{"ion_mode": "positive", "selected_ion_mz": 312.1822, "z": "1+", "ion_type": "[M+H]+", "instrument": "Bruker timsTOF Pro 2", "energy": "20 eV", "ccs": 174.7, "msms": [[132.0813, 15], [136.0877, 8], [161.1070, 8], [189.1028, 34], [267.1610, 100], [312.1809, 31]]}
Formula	C17H21N5O
Name	2-[(5-cyclopropyl-4-methyl-4H-1,2,4-triazol-3-yl)methyl]-1,2,3,4-tetrahydroisoquinoline-1-carboxamide
Smiles	Cn1c(CN2CCc3ccccc3C2C(N)=O)nnc1C1CC1
